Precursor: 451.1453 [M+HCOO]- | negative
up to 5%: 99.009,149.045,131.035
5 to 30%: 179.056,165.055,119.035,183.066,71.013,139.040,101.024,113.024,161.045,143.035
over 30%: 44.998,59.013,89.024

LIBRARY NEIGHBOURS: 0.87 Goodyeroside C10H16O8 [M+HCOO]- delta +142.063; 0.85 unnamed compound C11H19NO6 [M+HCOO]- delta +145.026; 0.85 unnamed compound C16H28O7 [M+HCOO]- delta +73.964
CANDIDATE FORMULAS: C17H26O11 (-1.0 ppm), C16H21F3N4O5 (+1.7 ppm), C14H18N10O5 (+2.3 ppm), C14H26F4N4OS2 (-3.2 ppm), C17H30Cl2F2O4 (-4.5 ppm); 79 CHNOPSFCl formulas within 5 ppm
FORMULA: C17H26O11
SMILES: CC(=O)OC1(C)CC(O)C2(O)C=COC(OC3OC(CO)C(O)C(O)C3O)C12
NAME: 8-O-Acetylharpagide
REPORTED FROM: Ajuga decumbens, Ajuga reptans, Scrophularia scorodonia, Ajuga taiwanensis and 45 more
INSTRUMENT: Orbitrap ID-X
COLLISION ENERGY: NCE 30%
